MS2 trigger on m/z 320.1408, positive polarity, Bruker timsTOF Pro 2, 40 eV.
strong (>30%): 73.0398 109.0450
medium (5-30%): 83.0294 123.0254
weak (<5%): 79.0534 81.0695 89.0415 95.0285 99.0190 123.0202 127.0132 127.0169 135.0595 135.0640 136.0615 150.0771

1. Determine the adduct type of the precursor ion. [M+H-NH3]+
2. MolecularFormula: C16H21FN4O3
3. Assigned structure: NC(=O)C(NC(=O)NCC1(c2ccc(F)cc2)CCCC1)C(N)=O
4. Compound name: 2-[({[1-(4-fluorophenyl)cyclopentyl]methyl}carbamoyl)amino]propanediamide
